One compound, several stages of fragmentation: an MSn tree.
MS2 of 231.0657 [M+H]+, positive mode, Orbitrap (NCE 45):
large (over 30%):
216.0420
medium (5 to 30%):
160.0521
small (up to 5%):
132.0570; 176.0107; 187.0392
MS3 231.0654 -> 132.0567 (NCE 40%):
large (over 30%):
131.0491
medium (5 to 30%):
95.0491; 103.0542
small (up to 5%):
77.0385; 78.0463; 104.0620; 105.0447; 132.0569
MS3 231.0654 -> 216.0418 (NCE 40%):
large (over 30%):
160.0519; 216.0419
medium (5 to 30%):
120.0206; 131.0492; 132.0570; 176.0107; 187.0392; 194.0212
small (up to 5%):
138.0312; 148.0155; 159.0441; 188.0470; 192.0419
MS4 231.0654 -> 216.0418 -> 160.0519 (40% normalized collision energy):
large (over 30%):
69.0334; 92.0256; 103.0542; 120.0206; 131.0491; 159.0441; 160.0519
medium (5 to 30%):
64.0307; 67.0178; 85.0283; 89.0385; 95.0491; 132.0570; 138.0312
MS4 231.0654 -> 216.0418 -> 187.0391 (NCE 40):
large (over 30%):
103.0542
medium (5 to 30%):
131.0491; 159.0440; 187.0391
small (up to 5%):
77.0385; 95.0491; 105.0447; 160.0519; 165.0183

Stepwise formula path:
C13H11O4+ -(CH3)-> C12H8O4+ -(C2O2)-> C10H8O2+
C13H11O4+ -(CH3)-> C12H8O4+ -(CHO)-> C11H7O3+
Formula	C13H10O4
Class	Organoheterocyclic compounds > Benzopyrans > 1-benzopyrans
Np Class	Polyketides > Chromanes > Chromones
Smiles	COc1c2ccoc2cc2oc(C)cc(=O)c12
Name	Visnagin
